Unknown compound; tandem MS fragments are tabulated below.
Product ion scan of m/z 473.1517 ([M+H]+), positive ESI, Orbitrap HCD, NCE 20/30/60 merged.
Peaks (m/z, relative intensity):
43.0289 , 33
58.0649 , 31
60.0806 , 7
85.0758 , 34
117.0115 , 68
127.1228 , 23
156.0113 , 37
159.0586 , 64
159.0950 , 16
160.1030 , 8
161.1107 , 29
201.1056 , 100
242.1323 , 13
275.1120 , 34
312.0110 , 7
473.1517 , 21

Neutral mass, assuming [M+H]+: 473.1517 - 1.0073 = 472.1444 Da.
Candidates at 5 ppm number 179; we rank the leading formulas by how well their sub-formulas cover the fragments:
C18H30ClFN2O7S -0.4 ppm, 100%
C16H26F2N4O8S +1.0 ppm, 100%
C19H28N4O6S2 -1.3 ppm, 100%
Fragment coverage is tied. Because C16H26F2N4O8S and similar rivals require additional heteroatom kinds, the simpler C19H28N4O6S2 is chosen (-1.3 ppm; RDBE 8).
Sub-formulas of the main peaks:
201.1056 C9H17N2OS+, loss of C10H12N2O5S
161.1107 C7H17N2S+, loss of C12H12N2O6S
159.0950 C7H15N2S+, loss of C12H14N2O6S
159.0586 C6H11N2OS+, loss of C13H18N2O5S
156.0113 C6H6NO2S+, loss of C13H23N3O4S
127.1228 C7H15N2+, loss of C12H14N2O6S2
117.0115 C3H5N2OS+, loss of C16H24N2O5S
85.0758 C4H9N2+, loss of C15H20N2O6S2
58.0649 C3H8N+, loss of C16H21N3O6S2
Top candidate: Cefathiamidine, C19H28N4O6S2, SMILES CC(=O)OCC1=C(C(=O)O)N2C(=O)C(NC(=O)CSC(=NC(C)C)NC(C)C)C2SC1
Assign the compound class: Lactams / Beta lactams
